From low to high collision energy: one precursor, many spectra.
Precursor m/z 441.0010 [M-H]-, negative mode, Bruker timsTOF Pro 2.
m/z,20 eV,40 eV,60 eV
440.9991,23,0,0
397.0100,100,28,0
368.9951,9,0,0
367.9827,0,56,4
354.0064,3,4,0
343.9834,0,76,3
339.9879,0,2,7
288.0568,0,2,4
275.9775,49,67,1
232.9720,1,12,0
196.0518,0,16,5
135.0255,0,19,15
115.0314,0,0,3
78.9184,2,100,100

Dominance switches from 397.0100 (C18H11BrFN4O-) to 78.9184 (Br-) across the collision energy range.
For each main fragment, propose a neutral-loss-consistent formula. 397.0100 C18H11BrFN4O-, 367.9827 C17H8BrFN3O-, 78.9184 Br-
Q: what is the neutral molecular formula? C19H12BrFN4O3
Suggested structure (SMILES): O=C(O)CCc1nc2ccc(Br)cc2c2nc(=O)c(-c3ccc(F)cc3)nn12
